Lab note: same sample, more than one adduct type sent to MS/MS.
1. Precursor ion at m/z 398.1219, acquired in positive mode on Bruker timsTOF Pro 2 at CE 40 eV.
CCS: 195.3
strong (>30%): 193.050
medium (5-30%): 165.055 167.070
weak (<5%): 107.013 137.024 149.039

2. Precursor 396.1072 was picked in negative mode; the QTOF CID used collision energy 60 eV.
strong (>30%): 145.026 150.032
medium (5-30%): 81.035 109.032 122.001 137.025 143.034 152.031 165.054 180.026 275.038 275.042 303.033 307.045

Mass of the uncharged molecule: 397.1146 from 398.1219 as [M+H]+; 397.1145 from 396.1072 as [M-H]-.
1. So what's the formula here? C19H18F3NO5
2. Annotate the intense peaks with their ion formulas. from the [M-H]- precursor, 180.026 C9H4F2NO-, 152.031 C8H4F2N-, 150.032 C8H6O3-, 145.026 C7H4F3-, 137.025 C7H5O3-
3. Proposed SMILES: N(C(=O)c1cc(OC)c2c(c1)OCCO2)C(CO)c1ccc(C(F)(F)F)cc1
